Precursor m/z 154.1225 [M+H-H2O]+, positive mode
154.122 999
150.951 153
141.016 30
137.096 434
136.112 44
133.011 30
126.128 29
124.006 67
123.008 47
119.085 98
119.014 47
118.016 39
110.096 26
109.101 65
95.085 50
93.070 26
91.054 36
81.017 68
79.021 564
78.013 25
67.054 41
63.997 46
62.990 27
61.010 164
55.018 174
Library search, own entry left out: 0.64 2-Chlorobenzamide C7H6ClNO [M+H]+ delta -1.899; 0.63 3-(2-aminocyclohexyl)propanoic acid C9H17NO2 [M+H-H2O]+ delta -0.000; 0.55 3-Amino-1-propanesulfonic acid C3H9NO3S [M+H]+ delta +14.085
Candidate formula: C9H17NO2
Note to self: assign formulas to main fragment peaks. 137.096 C9H13O+, 136.112 C9H14N+, 119.085 C9H11+, 109.101 C8H13+, 95.085 C7H11+, 67.054 C5H7+, 55.018 C3H3O+
What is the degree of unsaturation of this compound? 2
Assigned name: gabapentin
Structure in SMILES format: NCC1(CC(=O)O)CCCCC1
Which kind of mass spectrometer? Orbitrap ID-X
CE: NCE 20%
